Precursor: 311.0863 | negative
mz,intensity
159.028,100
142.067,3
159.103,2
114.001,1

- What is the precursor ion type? [M-H]-
- Formulas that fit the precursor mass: C17H16N2O2S (+1.0 ppm), C22H13FO (-4.7 ppm), C18H17O3P (+6.6 ppm), C11H16ClF3N4O (-9.3 ppm); 57 CHNOPSFCl formulas within 10 ppm
- Molecular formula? C17H16N2O2S
- Going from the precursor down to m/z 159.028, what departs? C7H8N2O2
- Annotated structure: Cc1cc(NC(=O)C(C)Sc2ccc3ccccc3c2)on1
- Instrument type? Bruker timsTOF Pro 2
- CE: 40 eV
- CCS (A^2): 177.9
